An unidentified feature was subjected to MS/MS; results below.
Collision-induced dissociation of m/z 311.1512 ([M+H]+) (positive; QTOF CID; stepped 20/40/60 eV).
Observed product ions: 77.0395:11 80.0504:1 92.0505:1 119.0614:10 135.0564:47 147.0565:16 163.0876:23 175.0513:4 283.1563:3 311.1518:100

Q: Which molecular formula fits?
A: C17H18N4O2
Q: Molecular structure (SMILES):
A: CCn1nc(C2CC2)cc1C(=O)N1CC(=O)Nc2ccccc21
